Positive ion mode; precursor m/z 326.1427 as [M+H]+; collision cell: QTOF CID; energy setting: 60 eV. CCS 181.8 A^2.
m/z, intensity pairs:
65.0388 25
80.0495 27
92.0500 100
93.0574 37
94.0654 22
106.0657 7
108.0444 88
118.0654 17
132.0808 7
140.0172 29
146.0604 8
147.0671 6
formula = C16H23NO4S
smiles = CCC(C)C(=O)Nc1ccc(S(=O)(=O)CC2CCCO2)cc1
